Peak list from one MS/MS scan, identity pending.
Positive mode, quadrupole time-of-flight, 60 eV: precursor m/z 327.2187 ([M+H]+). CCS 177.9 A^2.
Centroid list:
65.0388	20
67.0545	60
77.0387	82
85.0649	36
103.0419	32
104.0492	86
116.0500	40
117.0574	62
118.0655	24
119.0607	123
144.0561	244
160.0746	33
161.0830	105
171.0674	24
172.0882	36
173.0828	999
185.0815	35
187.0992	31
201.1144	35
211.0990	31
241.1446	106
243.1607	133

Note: [M+H]+ assumed; M = 327.2187 - 1.0073 = 326.2114 Da.
With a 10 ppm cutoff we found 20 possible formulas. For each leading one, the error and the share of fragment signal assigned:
C16H27FN4O2 -1.2 ppm, 26%
C19H26N4O +2.3 ppm, 100%
C17H31N2O2P -2.7 ppm, 81%
C18H30O5 +6.4 ppm, 65%
C12H23FN10 +7.1 ppm, 38%
Result: C19H26N4O explains the most MS/MS signal at +2.3 ppm, RDBE 9.
Breaking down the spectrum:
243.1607 C14H19N4+, loss of C5H8O
241.1446 C14H17N4+, loss of C5H10O
173.0828 C9H9N4+, loss of C10H18O
161.0830 C8H9N4+, loss of C11H18O
144.0561 C8H6N3+, loss of C11H21NO
77.0387 C6H5+, loss of C13H22N4O; phenyl
67.0545 C5H7+, loss of C14H20N4O
Substructure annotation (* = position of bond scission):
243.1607 *n1c(-c2ccccc2)nnc1N1CC(C)C(C)C1
241.1446 *n1c(-c2ccccc2)nnc1N1CC(C)C(C)C1
161.0830 *c1nnc(N2CC(C)C(C)C2)n1*
144.0561 *c1nnc(-c2ccccc2)n1*
The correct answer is 3-(3,4-dimethylpyrrolidin-1-yl)-4-{[(2R)-oxolan-2-yl]methyl}-5-phenyl-4H-1,2,4-triazole, C19H26N4O, SMILES CC1CN(c2nnc(-c3ccccc3)n2CC2CCCO2)CC1C.
